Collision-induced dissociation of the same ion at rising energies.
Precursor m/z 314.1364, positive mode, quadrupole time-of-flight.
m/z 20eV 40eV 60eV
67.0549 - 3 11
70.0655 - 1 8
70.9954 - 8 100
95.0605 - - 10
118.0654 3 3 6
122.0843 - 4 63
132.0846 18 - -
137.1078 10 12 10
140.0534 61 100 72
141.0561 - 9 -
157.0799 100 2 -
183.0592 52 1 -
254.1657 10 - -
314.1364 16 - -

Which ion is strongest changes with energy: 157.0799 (C7H13N2S+) at the low end, 70.9954 (C3H3S+) at the high end.
{"adduct": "[M+H]+", "formula": "C14H23N3OS2", "smiles": "C1(SC)CCC(NC(=O)NCc2csc(C(C)C)n2)C1"}
